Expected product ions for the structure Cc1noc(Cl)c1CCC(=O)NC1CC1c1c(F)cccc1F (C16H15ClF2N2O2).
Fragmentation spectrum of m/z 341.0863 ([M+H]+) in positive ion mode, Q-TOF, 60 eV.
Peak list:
mz: 75.9956,127.0360,133.0454,135.0483,151.0359,153.0516,155.0546,170.0781
norm. int.: 18,100,28,23,7,11,20,9
ann: C2H3ClN+,C7H5F2+,-,C8H6FN+,C9H5F2+,C9H7F2+,C8H7F2N+,C9H10F2N+
